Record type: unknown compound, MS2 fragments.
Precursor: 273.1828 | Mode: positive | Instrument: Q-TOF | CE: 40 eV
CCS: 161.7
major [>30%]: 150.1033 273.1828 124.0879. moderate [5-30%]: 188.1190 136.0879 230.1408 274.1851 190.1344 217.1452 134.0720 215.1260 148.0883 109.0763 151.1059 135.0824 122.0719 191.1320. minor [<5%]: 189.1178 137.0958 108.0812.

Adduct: [M+H]+
Formula: C14H20N6
Smiles: Cc1cc(N2CCC(c3nncn3C)CC2)nc(C)n1
